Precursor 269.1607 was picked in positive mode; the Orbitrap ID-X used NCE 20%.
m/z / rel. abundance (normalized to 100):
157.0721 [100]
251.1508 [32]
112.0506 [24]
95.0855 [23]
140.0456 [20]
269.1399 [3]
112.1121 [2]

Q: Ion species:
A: [M+H]+
Q: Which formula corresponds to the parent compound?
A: C12H20N4O3
Q: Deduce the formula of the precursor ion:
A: C12H21N4O3+
Q: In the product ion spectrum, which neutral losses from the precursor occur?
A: H2O (water) to 251.1508
Q: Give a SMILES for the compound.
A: Cn1cnn(CC(=O)NCC2(O)CCCCC2)c1=O
